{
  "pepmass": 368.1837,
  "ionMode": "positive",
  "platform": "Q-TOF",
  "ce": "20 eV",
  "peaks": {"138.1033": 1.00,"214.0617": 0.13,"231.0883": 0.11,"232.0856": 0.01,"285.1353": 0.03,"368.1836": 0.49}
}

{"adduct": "[M+H]+", "neutral_mass": "367.1757", "formula": "C18H21N7O2", "fragments": "231.0883 C11H11N4O2+; 214.0617 C11H8N3O2+; 138.1033 C7H12N3+", "name": "N3-[2-methyl-1-(5-methyl-4H-1,2,4-triazol-3-yl)propyl]-1-phenyl-1H-pyrazole-3,5-dicarboxamide", "smiles": "Cc1nnc(C(NC(=O)c2cc(C(N)=O)n(-c3ccccc3)n2)C(C)C)[nH]1"}
